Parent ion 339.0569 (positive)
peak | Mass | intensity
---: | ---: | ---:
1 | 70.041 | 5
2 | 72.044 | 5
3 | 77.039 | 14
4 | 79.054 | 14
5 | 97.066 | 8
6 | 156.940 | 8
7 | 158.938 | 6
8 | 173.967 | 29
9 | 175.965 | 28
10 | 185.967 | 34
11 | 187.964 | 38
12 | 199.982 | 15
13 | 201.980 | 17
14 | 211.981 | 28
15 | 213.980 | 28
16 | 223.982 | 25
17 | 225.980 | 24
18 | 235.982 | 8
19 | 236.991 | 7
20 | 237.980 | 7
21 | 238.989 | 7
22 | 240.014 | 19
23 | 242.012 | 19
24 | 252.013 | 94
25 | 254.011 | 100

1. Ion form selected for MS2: [M+H]+
2. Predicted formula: C12H15BrN6O
3. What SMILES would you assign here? OC1(Cn2ccnn2)CCCN(c2ncc(Br)cn2)C1
4. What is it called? 1-(5-bromopyrimidin-2-yl)-3-[(1H-1,2,3-triazol-1-yl)methyl]piperidin-3-ol
5. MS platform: Bruker timsTOF Pro 2
6. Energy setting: 40 eV
7. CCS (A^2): 162.2
